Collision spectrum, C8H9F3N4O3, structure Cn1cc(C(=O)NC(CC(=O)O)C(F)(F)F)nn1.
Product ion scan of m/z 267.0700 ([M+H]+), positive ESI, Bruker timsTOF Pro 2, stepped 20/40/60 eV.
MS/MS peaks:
Minor [below 5%] at m/z 82.0530, 131.0420.
Moderate [5-30%] at m/z 68.9963, 69.0454, 82.0295, 95.0111, 99.0558, 100.0398, 123.0055, 127.0622, 128.0459, 136.0374, 140.0320, 151.0481, 165.0636, 179.0432, 207.0491.
Major [above 30% of base peak] at m/z 110.0353, 193.0588, 249.0597.
